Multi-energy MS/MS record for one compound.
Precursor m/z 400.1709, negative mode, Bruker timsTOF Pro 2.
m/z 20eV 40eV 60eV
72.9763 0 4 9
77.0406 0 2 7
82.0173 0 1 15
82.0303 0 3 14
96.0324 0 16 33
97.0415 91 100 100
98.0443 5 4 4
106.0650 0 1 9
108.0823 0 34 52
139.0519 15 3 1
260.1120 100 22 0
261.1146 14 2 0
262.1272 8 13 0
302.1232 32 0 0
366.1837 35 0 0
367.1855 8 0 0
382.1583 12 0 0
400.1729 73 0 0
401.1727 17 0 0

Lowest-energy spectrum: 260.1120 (C15H18NOS-) on top. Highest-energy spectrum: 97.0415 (C4H5N2O-) on top.
The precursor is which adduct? [M-H]-. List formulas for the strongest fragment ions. 382.1583 C21H24N3O2S-, 302.1232 C17H20NO2S-, 262.1272 C15H20NOS-, 260.1120 C15H18NOS-, 139.0519 C6H7N2O2-, 108.0823 C7H10N-, 97.0415 C4H5N2O-, 96.0324 C4H4N2O-. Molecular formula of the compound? C21H27N3O3S. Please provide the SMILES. O=C(CSCC(=O)Nc1cc(C)on1)NC(c1ccccc1)C1CCCCC1.
